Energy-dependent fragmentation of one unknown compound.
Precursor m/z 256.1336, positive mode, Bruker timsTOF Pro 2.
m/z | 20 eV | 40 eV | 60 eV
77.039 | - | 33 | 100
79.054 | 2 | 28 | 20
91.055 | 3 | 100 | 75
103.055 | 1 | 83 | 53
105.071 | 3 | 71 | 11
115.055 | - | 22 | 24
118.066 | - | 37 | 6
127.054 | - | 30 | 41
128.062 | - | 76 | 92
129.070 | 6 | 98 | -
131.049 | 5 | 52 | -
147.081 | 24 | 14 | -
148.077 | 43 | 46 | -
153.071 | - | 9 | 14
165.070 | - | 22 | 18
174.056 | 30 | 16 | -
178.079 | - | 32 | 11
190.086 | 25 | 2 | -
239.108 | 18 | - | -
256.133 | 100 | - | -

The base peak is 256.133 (C16H18NO2+) when the collision energy is low and 77.039 (C6H5+) when it is high.
Which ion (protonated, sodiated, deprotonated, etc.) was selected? [M+H-H2O]+
Fragment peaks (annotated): 239.108 C16H15O2+; 190.086 C11H12NO2+; 174.056 C10H8NO2+; 148.077 C9H10NO+; 131.049 C9H7O+; 118.066 C8H8N+; 115.055 C9H7+; 105.071 C8H9+
What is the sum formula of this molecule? C16H19NO3
Structure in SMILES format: O=C(O)c1cccc(CCNC(=O)C2CC2C2CC2)c1
